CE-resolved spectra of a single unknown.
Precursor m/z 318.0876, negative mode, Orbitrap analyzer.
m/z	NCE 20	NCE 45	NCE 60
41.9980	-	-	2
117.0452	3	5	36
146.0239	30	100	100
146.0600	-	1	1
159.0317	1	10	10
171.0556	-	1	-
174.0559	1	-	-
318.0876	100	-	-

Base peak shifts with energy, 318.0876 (C18H12N3O3-) first, then 146.0239 (C8H4NO2-) at the top of the ramp.
{"adduct": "[M-H]-", "fragments": "146.0239 C8H4NO2-, 117.0452 C7H5N2-", "formula": "C18H13N3O3", "smiles": "c12ccccc1C(=O)N(C(C)C(=O)Nc1ccccc1C#N)C2=O"}
